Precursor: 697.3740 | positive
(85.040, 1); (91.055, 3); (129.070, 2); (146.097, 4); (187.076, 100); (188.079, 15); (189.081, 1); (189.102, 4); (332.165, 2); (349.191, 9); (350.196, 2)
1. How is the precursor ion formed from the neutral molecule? [2M+H]+
2. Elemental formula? C22H24N2O2
3. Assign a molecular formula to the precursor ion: C44H49N4O4+
4. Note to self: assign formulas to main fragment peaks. 349.191 C22H25N2O2+, 187.076 C12H11O2+, 146.097 C10H12N+
5. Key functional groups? amide; primary amine; benzene ring; pyrrolidine; furan
6. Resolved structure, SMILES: Cc1ccc(C)c2c(C)c(C(=O)N3CC(N)C(c4ccccc4)C3)oc12
7. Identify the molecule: (3S,4R)-4-phenyl-1-(3,4,7-trimethyl-1-benzofuran-2-carbonyl)pyrrolidin-3-amine
8. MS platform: Bruker timsTOF Pro 2
9. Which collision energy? 60 eV
10. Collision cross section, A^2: 267.9
